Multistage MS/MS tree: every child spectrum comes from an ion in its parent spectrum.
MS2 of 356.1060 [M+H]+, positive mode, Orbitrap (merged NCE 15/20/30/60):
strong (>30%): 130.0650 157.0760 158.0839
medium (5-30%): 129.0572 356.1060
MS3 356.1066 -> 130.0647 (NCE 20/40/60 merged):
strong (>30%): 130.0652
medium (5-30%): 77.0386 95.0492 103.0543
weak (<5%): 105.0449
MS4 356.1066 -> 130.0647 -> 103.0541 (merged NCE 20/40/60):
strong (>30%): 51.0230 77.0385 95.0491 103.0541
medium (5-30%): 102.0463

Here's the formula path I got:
C18H18N3O3S+ -(C9H10N2O3S)-> C9H8N+ -(CHN)-> C8H7+
What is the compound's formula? C18H17N3O3S. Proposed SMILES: C(=O)(NC)c1ccc(S(=O)(=O)N(C)c2cccc3cccnc23)cc1.
